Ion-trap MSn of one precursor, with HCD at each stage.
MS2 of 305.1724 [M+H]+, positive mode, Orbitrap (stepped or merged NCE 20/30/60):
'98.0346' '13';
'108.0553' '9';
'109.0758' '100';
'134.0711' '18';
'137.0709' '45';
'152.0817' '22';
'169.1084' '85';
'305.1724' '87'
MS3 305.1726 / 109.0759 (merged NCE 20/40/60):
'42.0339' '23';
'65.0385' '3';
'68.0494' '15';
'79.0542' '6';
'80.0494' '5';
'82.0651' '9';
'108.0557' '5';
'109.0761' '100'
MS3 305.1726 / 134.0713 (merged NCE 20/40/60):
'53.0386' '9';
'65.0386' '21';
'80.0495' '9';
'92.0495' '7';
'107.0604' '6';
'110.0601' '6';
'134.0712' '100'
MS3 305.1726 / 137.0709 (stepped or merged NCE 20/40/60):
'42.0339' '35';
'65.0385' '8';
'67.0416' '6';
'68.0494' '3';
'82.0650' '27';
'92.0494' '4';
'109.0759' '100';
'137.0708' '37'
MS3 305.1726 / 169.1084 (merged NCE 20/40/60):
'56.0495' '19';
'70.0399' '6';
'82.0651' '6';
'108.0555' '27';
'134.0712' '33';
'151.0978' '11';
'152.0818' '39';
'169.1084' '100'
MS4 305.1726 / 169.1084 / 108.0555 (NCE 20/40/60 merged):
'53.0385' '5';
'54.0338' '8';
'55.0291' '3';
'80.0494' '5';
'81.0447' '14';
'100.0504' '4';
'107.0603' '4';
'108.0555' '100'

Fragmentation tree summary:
C14H21N6O2+, minus C8H12N4O2 gives C6H9N2+
C14H21N6O2+, minus C7H13N3O2 gives C7H8N3+
C14H21N6O2+, minus C7H12N4O gives C7H9N2O+
C14H21N6O2+, minus C7H8N2O gives C7H13N4O+, minus C2H7NO gives C5H6N3+
{"formula": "C14H20N6O2", "smiles": "Cc1cc(C)n(CC(=O)NCC2CCC(c3ncn[nH]3)O2)n1"}
